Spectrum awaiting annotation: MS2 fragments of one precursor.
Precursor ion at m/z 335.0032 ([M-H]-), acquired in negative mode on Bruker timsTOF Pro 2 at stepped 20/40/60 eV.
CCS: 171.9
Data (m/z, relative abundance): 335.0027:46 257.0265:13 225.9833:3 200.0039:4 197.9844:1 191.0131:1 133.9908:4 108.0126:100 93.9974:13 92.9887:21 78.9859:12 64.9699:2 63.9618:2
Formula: C12H14Cl2N2O3S
Smiles: CNS(=O)(=O)CC(=O)N1CCc2cc(Cl)cc(Cl)c2C1
